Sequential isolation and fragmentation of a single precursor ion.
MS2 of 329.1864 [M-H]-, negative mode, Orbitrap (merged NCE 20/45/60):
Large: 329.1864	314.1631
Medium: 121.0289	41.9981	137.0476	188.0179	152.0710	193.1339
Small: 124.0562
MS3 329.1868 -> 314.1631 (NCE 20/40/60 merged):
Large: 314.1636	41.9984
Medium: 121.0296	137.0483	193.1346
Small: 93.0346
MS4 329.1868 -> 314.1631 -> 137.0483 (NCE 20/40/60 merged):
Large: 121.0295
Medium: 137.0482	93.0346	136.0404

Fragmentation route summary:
C19H25N2O3- -(CH3)-> C18H22N2O3- -(C11H15NO)-> C7H7NO2-
Formula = C19H26N2O3
Smiles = COc1ccc(CNC(=O)NC23CC4CC(CC(C4)C2)C3)cc1O
